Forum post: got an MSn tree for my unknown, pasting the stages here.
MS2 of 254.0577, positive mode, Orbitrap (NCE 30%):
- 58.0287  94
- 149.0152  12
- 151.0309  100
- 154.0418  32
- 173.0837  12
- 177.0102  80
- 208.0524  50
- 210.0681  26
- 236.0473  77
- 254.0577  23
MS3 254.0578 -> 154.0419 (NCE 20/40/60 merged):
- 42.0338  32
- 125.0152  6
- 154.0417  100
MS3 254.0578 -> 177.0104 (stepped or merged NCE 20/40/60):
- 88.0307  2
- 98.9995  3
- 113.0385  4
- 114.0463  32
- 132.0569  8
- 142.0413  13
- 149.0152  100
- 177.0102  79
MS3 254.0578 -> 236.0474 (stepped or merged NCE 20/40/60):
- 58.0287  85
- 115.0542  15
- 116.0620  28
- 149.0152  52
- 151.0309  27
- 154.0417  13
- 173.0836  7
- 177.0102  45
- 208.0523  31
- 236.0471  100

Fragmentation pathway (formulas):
C12H13ClNO3+ -(C4H4O3)-> C8H9ClN+
C12H13ClNO3+ -(C2H7NO2)-> C10H6ClO+
C12H13ClNO3+ -(H2O)-> C12H11ClNO2+
1. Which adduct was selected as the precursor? [M+H]+
2. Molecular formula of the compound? C12H12ClNO3
3. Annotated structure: CN1C(=O)CC(C(=O)O)C1c1cccc(Cl)c1
